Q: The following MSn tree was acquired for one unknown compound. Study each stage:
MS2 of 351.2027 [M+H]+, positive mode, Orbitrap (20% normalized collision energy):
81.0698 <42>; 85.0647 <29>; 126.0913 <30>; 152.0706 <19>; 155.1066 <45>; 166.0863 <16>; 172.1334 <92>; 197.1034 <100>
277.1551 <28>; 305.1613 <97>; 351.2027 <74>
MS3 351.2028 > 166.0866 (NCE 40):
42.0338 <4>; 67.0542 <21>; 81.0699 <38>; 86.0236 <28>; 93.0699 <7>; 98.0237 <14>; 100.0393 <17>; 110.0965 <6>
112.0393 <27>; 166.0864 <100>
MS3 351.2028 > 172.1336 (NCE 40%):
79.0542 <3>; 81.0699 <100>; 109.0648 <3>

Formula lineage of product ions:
C17H27N4O4+ -(C8H15N3O2)-> C9H12NO2+
C17H27N4O4+ -(C8H9N3O2)-> C9H18NO2+
formula	C17H26N4O4
smiles	CCOC(=O)C1CCC(NC(=O)c2cn(C3CCOCC3)nn2)CC1
